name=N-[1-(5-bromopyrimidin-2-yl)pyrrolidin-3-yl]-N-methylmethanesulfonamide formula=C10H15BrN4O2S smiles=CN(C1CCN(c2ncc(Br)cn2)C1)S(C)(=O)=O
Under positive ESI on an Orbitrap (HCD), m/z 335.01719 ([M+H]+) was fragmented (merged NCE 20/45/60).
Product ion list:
LARGE:
225.99757 335.01694
MEDIUM:
70.06495 96.04421 174.95018 183.95046 185.96615 210.97404 223.98199
SMALL:
119.06021 158.95507 173.96630 186.97403 196.97092 201.96105 208.97115
